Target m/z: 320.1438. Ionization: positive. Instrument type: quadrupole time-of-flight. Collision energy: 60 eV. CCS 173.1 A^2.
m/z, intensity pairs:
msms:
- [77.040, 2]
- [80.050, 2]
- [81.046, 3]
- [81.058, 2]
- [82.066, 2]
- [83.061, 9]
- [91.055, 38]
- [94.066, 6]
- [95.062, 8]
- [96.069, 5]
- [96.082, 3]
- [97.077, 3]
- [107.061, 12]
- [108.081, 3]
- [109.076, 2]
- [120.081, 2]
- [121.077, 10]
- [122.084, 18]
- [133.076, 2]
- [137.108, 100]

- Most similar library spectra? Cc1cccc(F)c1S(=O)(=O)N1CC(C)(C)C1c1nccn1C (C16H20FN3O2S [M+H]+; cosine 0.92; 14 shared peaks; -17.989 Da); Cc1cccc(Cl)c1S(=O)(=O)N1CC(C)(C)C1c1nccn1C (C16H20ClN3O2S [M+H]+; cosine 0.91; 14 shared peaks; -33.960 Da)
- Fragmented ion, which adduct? [M+H]+
- Formula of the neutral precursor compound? C16H21N3O2S
- What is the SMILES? Cc1cccc(S(=O)(=O)N2CC(C)(C)C2c2nccn2C)c1
